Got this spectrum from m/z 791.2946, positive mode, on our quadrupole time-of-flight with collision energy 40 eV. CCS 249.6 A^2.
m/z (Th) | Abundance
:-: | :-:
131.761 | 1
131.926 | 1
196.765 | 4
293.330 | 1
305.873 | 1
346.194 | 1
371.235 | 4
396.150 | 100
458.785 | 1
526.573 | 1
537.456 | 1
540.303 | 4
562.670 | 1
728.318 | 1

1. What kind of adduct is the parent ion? [2M+H]+
2. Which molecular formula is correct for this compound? C22H19F2N3O2
